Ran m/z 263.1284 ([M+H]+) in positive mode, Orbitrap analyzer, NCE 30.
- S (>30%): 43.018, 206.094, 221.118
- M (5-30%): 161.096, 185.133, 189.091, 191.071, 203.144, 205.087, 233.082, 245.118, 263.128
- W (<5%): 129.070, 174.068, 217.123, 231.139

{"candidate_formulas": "C8H18N6O2S (-0.3 ppm), C8H15F5N4 (-2.2 ppm), C15H18O4 (+2.3 ppm), C16H14N4 (-2.8 ppm), C13H20F2OS (+3.2 ppm); 6 CHNOPSFCl formulas within 5 ppm", "formula": "C15H18O4", "fragments": "221.118 C13H17O3+; 206.094 C12H14O3+; 189.091 C12H13O2+; 161.096 C11H13O+; 43.018 C2H3O+", "class": "Organoheterocyclic compounds > Benzopyrans > 1-benzopyrans", "smiles": "COc1cc(C(C)=O)c(OC)c2c1OC(C)(C)C=C2"}
